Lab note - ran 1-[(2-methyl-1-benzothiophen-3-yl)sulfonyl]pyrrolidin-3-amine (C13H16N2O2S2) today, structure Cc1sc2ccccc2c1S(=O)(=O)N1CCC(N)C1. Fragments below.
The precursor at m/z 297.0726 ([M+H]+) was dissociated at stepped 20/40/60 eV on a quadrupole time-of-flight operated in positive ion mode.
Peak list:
68.980:7 70.065:7[C4H8N+] 83.061:9[C4H7N2+] 91.055:28 103.055:16 109.011:8 115.055:7 135.027:26[C8H7S+] 147.027:100[C9H7S+] 149.038:89[C4H9N2O2S+] 163.022:85 210.989:39[C9H7O2S2+] 216.085:8 233.112:13 297.073:50[C13H17N2O2S2+]
